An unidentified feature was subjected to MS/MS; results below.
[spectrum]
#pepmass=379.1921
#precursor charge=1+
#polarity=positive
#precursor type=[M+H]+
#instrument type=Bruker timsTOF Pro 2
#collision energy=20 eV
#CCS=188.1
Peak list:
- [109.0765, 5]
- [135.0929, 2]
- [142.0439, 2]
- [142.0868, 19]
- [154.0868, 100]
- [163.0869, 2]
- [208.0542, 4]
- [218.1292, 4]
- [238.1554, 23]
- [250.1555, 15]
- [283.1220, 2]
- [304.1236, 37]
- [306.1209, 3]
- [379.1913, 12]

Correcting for [M+H]+, the parent compound comes out at 379.1921 - 1.0073 = 378.1848 Da.
Note: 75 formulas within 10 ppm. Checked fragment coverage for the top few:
C12H21F3N10O -1.0 ppm, 98%
C17H26N6O2S +2.7 ppm, 99%
C15H28FN4O4P +4.2 ppm, 97%
C12H27ClN10S +5.0 ppm, 99%
No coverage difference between C17H26N6O2S and C12H27ClN10S was observed; formula = C17H26N6O2S (+2.7 ppm, RDBE 8).
Formulas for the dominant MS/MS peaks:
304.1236 C14H18N5OS+, loss of C3H9NO
250.1555 C13H20N3O2+, loss of C4H7N3S
238.1554 C12H20N3O2+, loss of C5H7N3S
218.1292 C12H16N3O+, loss of C5H11N3OS
154.0868 C8H12NO2+, loss of C9H15N5S
142.0868 C7H12NO2+, loss of C10H15N5S
109.0765 C6H9N2+, loss of C11H18N4O2S
These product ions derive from CCc1nsc(NCC2CC(=O)N(CCOC)C2c2cnn(C)c2C)n1, molecular formula C17H26N6O2S.
